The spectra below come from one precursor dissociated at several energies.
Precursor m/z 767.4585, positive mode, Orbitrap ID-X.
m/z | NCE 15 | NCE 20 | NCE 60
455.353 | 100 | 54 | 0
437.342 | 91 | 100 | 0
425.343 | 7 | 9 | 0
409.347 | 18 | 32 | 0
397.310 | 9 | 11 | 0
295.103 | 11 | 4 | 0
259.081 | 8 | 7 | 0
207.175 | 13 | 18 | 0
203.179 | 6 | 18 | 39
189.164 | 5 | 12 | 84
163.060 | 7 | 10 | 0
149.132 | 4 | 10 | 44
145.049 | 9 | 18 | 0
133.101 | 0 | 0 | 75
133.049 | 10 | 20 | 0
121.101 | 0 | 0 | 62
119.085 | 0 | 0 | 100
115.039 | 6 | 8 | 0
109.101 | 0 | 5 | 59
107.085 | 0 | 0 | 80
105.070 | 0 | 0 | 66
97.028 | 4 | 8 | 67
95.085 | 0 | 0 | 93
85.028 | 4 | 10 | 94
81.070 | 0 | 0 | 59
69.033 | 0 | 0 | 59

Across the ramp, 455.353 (C30H47O3+) is the base peak at the low end and 119.085 (C9H11+) at the high end.
Adduct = [M+H]+
Fragments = 455.353 C30H47O3+; 437.342 C30H45O2+; 409.347 C29H45O+; 397.310 C27H41O2+; 295.103 C11H19O9+; 207.175 C14H23O+; 203.179 C15H23+; 189.164 C14H21+
Formula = C41H66O13
Class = Lipids and lipid-like molecules > Prenol lipids > Triterpenoids
Smiles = CC1(C)CCC2(C(=O)O)CCC3(C)C(=CCC4C5(C)CCC(OC6OCC(O)C(O)C6OC6OC(CO)C(O)C(O)C6O)C(C)(CO)C5CCC43C)C2C1
Name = Cauloside C
Reported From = Hedera taurica, Caulophyllum thalictroides, among others
